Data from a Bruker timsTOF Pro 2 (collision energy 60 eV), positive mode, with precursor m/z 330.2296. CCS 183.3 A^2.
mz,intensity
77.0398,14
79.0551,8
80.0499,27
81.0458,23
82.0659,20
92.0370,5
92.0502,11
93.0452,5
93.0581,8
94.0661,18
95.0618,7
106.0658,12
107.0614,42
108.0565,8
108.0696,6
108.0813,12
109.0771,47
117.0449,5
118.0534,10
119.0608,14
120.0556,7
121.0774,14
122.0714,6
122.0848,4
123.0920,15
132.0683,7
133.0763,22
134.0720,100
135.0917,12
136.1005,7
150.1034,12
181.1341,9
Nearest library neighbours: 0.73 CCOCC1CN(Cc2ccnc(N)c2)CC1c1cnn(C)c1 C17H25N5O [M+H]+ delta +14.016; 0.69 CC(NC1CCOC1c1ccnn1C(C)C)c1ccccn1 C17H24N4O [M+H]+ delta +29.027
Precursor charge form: [M+H]+
Formula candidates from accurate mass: C10H29ClFN9 (+1.4 ppm), C18H27N5O (+2.3 ppm), C17H32ClN3O (-3.2 ppm), C12H29F2N5O3 (-4.6 ppm), C13H27F4N5 (+6.3 ppm); 10 CHNOPSFCl formulas within 10 ppm
Formula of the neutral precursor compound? C18H27N5O
Which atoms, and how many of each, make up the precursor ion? C18H28N5O+
Write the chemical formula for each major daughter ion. 134.0720 C7H8N3+, 109.0771 C6H9N2+, 107.0614 C6H7N2+, 81.0458 C4H5N2+, 80.0499 C5H6N+
Which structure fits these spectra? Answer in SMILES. CCn1cc(C2OCCCC2CNc2cn(C)nc2C2CC2)cn1
